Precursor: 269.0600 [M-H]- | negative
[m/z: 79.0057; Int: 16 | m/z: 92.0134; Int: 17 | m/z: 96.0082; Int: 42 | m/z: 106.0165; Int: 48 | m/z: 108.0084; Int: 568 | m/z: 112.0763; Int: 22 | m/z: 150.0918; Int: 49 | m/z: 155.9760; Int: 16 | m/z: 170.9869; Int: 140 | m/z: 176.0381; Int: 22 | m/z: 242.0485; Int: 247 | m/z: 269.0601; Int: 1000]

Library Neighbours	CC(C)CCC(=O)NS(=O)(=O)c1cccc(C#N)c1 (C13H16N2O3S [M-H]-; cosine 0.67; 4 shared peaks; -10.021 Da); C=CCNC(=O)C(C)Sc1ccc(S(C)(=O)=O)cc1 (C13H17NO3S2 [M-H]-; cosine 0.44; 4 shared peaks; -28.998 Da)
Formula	C11H14N2O4S
Fragments	242.0485 C10H12NO4S-; 170.9869 C5H3N2O3S-
Neutral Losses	CHN (hydrogen cyanide) to 242.0485
Smiles	N#Cc1ccc(S(=O)(=O)NCC2(O)CCCC2)o1
Name	5-cyano-N-[(1-hydroxycyclopentyl)methyl]furan-2-sulfonamide
Instrument	Bruker timsTOF Pro 2
Collision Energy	20 eV
Ccs	168.9
